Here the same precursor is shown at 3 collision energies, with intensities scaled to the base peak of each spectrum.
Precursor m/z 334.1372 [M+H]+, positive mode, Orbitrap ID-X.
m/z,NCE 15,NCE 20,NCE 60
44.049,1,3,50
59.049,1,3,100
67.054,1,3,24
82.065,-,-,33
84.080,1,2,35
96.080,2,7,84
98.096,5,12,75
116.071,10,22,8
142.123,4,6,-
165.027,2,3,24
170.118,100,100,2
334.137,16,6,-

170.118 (C9H16NO2+) rules the low-energy spectrum, and 59.049 (C3H7O+) rules the high-energy one.
Give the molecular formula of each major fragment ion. 170.118 C9H16NO2+, 165.027 C5H4F3N2O+, 116.071 C5H10NO2+, 98.096 C6H12N+, 96.080 C6H10N+, 84.080 C5H10N+, 82.065 C5H8N+, 67.054 C5H7+. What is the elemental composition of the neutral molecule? C14H18F3N3O3. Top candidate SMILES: C(=O)(COCC)N1CCC(Oc2nccc(C(F)(F)F)n2)CC1.
